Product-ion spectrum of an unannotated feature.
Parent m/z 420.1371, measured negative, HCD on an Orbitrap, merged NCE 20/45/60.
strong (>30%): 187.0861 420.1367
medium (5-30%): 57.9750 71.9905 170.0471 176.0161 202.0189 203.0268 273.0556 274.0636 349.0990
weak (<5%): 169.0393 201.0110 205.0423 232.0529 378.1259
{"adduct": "[M-H]-", "neutral_mass": "421.1460", "formula": "C23H23N3O3S", "rdbe": "14", "class": "Benzoxazines / Benzoxazinones", "groups": "amide, lactam, benzene ring, thiazole", "smiles": "Cc1ccc(CCC(=O)Nc2nc(-c3ccc4c(c3)N(CC)C(=O)CO4)cs2)cc1"}
